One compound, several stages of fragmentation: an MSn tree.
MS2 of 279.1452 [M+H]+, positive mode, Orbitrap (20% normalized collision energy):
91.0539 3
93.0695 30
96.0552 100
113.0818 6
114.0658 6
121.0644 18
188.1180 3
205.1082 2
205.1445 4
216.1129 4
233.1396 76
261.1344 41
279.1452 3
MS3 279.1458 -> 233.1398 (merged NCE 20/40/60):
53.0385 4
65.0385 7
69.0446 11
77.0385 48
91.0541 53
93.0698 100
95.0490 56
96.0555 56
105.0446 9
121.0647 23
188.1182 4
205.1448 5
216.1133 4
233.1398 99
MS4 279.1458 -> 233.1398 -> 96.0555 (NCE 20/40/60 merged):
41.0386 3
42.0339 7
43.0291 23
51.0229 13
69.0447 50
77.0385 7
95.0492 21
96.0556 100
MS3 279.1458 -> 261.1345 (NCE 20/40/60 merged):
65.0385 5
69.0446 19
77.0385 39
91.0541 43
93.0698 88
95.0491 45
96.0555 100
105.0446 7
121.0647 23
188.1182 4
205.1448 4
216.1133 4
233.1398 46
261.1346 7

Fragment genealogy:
C13H19N4O3+ -(CH2O2)-> C12H17N4O+ -(C8H11NO)-> C4H6N3+
C13H19N4O3+ -(H2O)-> C13H17N4O2+
1. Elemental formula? C13H18N4O3
2. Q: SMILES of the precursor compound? Cn1ncc(CNC(=O)C2(C(=O)O)CC3(CCC3)C2)n1
